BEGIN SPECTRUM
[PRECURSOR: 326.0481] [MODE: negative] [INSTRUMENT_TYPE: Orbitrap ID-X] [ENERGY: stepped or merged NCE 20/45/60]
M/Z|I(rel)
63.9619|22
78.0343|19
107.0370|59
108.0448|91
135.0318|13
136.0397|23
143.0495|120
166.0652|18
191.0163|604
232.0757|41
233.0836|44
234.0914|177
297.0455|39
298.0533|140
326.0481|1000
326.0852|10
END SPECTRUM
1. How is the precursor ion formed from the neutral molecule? [M-H]-
2. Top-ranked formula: C17H13NO4S
3. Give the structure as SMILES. c1ccc2ccc(S(=O)(=O)Nc3ccc4c(c3)OCO4)cc2c1
4. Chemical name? N-(1,3-benzodioxol-5-yl)naphthalene-2-sulfonamide
